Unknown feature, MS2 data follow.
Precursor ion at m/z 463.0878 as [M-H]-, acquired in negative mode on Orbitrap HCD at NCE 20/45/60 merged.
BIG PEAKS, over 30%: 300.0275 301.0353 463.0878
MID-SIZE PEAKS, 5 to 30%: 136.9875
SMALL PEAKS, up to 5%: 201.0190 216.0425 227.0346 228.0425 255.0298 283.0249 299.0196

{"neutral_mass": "464.0955", "precursor_ion": "C21H19O12-", "fragments": "301.0353 C15H9O7-, 300.0275 C15H8O7-", "neutral_losses": "C6H10O5 (an anhydrohexose) to 301.0353", "formula": "C21H20O12", "rdbe": "12", "class": "Phenylpropanoids and polyketides > Flavonoids", "np_class": "Shikimates and Phenylpropanoids / Flavonoids / Flavones", "groups": "phenol; alcohol; glycoside; benzene ring", "smiles": "Oc1cc(-c2cc(=O)c3c(O)c(O)c(OC4OC(CO)C(O)C(O)C4O)cc3o2)ccc1O", "name": "6-Hydroxyluteolin 7-glucoside", "reported_from": "Globularia alypum, Salvia rosmarinus, Salvia officinalis"}
